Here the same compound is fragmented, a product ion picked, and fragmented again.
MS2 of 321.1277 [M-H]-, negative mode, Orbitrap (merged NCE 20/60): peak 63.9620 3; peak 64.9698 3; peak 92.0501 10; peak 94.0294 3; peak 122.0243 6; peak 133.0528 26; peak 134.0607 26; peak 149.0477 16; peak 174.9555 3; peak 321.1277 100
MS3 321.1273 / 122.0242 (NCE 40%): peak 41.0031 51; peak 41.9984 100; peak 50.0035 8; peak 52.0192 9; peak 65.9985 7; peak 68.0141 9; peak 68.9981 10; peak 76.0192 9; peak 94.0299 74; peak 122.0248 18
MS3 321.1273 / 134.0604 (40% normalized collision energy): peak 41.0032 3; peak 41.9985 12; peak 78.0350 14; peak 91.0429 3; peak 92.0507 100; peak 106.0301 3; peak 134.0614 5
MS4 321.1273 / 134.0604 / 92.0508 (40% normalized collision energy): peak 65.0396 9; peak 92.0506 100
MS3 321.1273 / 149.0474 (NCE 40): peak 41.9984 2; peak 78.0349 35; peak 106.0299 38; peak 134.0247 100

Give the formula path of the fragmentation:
C16H21N2O3S-, minus C8H13NO2S gives C8H8NO-, minus C2H2O gives C6H6N-
Formula: C16H22N2O3S
Smiles: CC(=O)Nc1ccc(S(=O)(=O)NCC2CC3CCC2C3)cc1
